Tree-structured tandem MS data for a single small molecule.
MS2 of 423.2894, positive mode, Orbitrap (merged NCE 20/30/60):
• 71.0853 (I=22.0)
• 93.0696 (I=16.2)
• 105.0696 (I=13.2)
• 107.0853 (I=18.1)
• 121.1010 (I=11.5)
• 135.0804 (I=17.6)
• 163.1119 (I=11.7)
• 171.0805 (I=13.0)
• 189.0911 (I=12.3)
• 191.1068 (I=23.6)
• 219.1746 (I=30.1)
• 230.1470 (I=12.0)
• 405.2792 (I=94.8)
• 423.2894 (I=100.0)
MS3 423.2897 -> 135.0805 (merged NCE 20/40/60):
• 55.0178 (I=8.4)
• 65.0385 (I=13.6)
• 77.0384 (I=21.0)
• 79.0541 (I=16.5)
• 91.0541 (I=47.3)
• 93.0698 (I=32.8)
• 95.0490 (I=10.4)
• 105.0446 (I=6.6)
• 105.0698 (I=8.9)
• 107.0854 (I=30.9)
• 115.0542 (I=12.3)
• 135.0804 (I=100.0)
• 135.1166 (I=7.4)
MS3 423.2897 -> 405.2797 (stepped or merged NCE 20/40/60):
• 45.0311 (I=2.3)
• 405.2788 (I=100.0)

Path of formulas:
C28H39O3+ -(C19H28O2)-> C9H11O+
C28H39O3+ -(H2O)-> C28H37O2+
Ionized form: [M+H-2H2O]+. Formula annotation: C28H42O5. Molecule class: Steroids and steroid derivatives / Oxosteroids. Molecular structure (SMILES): CC(C)C(C)C(O)C1CC23CC(=O)C4(O)C(=C2CCC3C1C)C=CC1(O)CC(O)CCC14C. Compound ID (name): 3,5,9,23-Tetrahydroxy-18,22-cycloergosta-6,8(14)-dien-11-one.
